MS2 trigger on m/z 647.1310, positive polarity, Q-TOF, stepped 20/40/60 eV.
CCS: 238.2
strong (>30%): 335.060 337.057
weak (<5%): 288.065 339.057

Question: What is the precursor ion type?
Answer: [2M+Na]+
Question: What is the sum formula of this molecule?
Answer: C14H17ClN2O2S
